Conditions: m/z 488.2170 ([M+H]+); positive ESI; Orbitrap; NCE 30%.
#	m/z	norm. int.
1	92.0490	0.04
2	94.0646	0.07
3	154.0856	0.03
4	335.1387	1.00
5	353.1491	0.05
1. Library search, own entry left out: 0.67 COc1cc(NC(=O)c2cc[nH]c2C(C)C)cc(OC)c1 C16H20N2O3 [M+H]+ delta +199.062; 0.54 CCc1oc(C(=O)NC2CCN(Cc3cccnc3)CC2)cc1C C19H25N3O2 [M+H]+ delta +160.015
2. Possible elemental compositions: C28H29N3O5 (-2.0 ppm), C18H33ClF3N7OS (-2.2 ppm), C18H39Cl2N7S2 (+2.4 ppm), C20H38FNO7S2 (+4.8 ppm); 113 CHNOPSFCl formulas within 5 ppm
3. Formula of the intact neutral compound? C28H29N3O5
4. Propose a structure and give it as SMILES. COC(=O)c1[nH]c(C)c(C(O)=C2C(=O)C(=O)N(Cc3cccnc3)C2c2ccc(C(C)C)cc2)c1C
